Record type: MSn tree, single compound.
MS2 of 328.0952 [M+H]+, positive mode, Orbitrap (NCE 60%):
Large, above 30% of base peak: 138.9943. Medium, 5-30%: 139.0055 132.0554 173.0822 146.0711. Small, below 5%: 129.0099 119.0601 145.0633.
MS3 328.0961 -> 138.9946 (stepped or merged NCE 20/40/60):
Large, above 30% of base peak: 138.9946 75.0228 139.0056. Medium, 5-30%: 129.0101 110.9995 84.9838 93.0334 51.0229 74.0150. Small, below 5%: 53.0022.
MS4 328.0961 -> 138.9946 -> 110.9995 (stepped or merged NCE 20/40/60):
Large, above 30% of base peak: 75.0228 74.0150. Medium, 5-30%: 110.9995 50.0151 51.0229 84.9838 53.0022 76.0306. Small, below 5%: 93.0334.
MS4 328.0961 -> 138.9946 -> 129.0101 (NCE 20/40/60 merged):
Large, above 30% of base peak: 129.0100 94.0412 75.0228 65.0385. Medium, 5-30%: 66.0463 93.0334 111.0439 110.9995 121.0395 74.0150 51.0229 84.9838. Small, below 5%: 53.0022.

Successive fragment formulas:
C16H15ClN5O+ -(C9H11N5)-> C7H4ClO+ -(CO)-> C6H4Cl+
Give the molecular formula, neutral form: C16H14ClN5O
Which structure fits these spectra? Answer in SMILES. Cn1cc(-c2nccnc2CNC(=O)c2ccccc2Cl)cn1
